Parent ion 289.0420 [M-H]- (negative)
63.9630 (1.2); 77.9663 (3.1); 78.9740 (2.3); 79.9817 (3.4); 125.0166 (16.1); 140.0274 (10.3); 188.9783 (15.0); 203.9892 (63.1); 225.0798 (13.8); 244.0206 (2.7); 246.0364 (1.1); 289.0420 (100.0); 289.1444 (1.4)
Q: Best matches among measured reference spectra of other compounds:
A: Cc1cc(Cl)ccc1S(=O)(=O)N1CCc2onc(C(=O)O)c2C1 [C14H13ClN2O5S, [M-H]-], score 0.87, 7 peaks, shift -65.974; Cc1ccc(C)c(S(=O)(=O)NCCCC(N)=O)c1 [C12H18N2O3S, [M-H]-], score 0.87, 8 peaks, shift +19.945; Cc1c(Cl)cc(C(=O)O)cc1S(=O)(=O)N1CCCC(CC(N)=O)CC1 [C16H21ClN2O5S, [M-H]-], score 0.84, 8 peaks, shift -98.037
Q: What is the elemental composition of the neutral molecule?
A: C11H15ClN2O3S
Q: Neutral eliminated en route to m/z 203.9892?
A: C4H7NO
Q: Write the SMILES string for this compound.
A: Cc1cc(Cl)ccc1S(=O)(=O)NC(C)(C)C(N)=O
Q: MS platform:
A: Bruker timsTOF Pro 2
Q: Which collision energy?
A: stepped 20/40/60 eV
Q: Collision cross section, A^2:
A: 160.2
